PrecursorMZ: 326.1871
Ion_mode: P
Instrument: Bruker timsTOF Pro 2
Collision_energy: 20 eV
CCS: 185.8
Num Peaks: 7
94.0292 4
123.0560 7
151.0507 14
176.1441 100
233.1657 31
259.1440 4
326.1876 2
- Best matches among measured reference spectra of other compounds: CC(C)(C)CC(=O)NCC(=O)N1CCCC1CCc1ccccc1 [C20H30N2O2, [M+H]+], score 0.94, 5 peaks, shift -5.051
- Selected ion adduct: [M+H]+
- Candidate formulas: C19H23N3O2 (+2.4 ppm), C14H24ClN7 (+5.1 ppm), C14H29FNO4P (-6.1 ppm); 28 CHNOPSFCl formulas within 10 ppm
- Molecular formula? C19H23N3O2
- Can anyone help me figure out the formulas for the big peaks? 233.1657 C14H21N2O+; 176.1441 C12H18N+; 151.0507 C7H7N2O2+
- Deduced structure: O=C(NCC(=O)N1CCC(Cc2ccccc2)CC1)c1ccc[nH]1
- Annotated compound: N-[2-(4-benzylpiperidin-1-yl)-2-oxoethyl]-1H-pyrrole-2-carboxamide
